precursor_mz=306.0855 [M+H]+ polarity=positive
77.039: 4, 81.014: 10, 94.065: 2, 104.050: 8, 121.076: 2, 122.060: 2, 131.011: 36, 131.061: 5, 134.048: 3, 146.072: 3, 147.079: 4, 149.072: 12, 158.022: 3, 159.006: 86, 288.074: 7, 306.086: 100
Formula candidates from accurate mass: C15H10F3N3O (+2.1 ppm), C8H17ClFN3O6 (-2.5 ppm), C9H21ClNO6P (-4.2 ppm); 57 CHNOPSFCl formulas within 10 ppm
Proposed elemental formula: C15H10F3N3O
Note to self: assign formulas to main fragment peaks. 288.074 C15H9F3N3+, 159.006 C7H2F3O+, 158.022 C7H3F3N+, 131.011 C6H2F3+, 77.039 C6H5+
Key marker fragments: 77.039 = phenyl
Suggested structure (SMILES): Cc1cc(NC(=O)c2c(F)ccc(F)c2F)cc2[nH]ncc12
Instrument: Bruker timsTOF Pro 2
Energy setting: 20/40/60 eV combined
CCS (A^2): 171.8
